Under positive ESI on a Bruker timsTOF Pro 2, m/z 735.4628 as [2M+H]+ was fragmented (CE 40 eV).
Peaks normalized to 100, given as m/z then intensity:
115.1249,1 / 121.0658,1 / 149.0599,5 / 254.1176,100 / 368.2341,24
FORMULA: C22H29N3O2
FRAGMENTS: 368.2341 C22H30N3O2+, 254.1176 C16H16NO2+, 149.0599 C9H9O2+
NAME: 2-ethoxy-N-{4-[(4-ethylpiperazin-1-yl)methyl]phenyl}benzamide
SMILES: CCOc1ccccc1C(=O)Nc1ccc(CN2CCN(CC)CC2)cc1
